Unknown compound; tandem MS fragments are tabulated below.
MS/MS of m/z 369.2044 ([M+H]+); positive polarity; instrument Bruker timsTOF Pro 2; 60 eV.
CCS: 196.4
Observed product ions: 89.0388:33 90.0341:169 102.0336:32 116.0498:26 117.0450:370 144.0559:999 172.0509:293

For [M+H]+ the neutral molecule weighs 369.2044 - 1.0073 = 368.1971.
Neutral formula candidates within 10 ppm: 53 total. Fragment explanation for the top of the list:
C16H25FN6O3 -0.3 ppm, 85%
C19H24N6O2 +2.9 ppm, 100%
C14H25ClN10 +5.2 ppm, 100%
C18H28N2O6 +6.5 ppm, 85%
C14H22F2N10 -7.0 ppm, 100%
Both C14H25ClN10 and C19H24N6O2 rationalize the MS/MS pattern to the same extent, and the correct formula is C19H24N6O2 (+2.9 ppm, RDBE 11).
Explained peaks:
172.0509 C9H6N3O+, loss of C10H19N3O
144.0559 C8H6N3+, loss of C11H19N3O2
102.0336 C7H4N+, loss of C12H21N5O2
90.0341 C6H4N+, loss of C13H21N5O2
89.0388 C7H5+, loss of C12H20N6O2
Which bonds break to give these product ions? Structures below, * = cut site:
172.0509 *C(=O)c1ccc(-c2ncn[nH]2)cc1
144.0559 *c1ccc(-c2ncn[nH]2)cc1
Identification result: 2-(2-methylpropyl)-7-[4-(1H-1,2,4-triazol-5-yl)benzoyl]-octahydroimidazo[1,5-a]pyrazin-3-one (C19H24N6O2) with SMILES CC(C)CN1CC2CN(C(=O)c3ccc(-c4ncn[nH]4)cc3)CCN2C1=O.
Isomers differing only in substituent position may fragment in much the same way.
